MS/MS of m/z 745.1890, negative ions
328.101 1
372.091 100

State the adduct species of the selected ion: [2M-H]-. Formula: C19H19NO5S. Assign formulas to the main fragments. 372.091 C19H18NO5S-. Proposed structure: Cc1ccc(S(C)(=O)=O)cc1C(=O)N1Cc2ccccc2CC1C(=O)O. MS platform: Bruker timsTOF Pro 2. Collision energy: 20 eV. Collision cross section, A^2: 255.9.
